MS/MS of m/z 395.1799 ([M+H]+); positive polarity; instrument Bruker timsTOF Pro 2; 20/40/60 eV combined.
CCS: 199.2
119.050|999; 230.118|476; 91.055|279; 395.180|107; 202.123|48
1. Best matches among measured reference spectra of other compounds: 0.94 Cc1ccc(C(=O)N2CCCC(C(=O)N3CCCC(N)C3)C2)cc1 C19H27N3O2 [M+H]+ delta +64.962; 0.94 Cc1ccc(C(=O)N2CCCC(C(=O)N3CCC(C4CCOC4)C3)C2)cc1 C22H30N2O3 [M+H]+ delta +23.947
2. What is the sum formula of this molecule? C23H26N2O2S
3. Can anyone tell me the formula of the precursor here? C23H27N2O2S+
4. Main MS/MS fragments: 230.118 C14H16NO2+, 202.123 C13H16NO+, 119.050 C8H7O+, 91.055 C7H7+
5. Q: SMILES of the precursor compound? C=CCSc1ccccc1NC(=O)C1CCCN(C(=O)c2ccc(C)cc2)C1
